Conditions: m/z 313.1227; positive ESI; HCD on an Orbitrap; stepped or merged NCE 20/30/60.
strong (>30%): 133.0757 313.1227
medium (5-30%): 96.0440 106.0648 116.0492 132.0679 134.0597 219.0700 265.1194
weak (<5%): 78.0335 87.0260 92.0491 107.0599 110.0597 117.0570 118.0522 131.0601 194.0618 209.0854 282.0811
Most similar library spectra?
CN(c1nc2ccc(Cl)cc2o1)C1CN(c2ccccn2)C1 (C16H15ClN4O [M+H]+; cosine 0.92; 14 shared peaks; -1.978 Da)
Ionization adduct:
[M+H]+
Which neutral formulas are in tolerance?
C13H18FN4O2P (+0.9 ppm), C15H16N6S (-0.9 ppm), C14H26ClFS2 (+1.8 ppm), C12H22F2N2OS2 (+4.0 ppm); 26 CHNOPSFCl formulas within 5 ppm
Empirical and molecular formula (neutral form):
C15H16N6S
Formula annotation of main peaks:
265.1194 C14H13N6+; 219.0700 C10H11N4S+; 133.0757 C8H9N2+; 132.0679 C8H8N2+; 118.0522 C7H6N2+; 116.0492 C8H6N+; 106.0648 C7H8N+; 78.0335 C5H4N+
Neutral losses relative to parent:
CH4S (methanethiol) to 265.1194
Assigned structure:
CSc1ncc(C#N)c(N(C)C2CN(c3ccccn3)C2)n1
